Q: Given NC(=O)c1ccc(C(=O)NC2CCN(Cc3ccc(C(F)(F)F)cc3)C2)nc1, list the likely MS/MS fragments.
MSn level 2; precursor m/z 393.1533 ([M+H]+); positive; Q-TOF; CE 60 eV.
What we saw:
109.046 273
119.030 25
121.041 46
139.036 34
159.043 999
